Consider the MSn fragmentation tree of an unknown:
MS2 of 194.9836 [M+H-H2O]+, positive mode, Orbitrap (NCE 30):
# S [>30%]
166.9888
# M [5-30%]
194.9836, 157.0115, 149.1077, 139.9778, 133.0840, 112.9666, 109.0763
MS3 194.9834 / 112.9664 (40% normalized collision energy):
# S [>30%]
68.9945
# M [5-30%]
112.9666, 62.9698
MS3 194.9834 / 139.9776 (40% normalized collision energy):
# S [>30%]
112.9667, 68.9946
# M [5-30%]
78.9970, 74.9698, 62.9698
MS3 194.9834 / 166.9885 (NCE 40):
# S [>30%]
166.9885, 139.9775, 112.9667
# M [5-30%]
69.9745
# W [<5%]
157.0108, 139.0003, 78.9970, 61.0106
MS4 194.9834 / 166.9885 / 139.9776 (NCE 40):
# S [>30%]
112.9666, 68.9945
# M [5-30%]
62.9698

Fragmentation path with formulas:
C5H2F3N2OS+, minus C2HNO gives C3HF3NS+
C5H2F3N2OS+, minus CO gives C4H2F3N2S+, minus CHN gives C3HF3NS+
1. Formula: C5H3F3N2O2S
2. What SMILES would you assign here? Nc1nc(C(=O)O)c(C(F)(F)F)s1
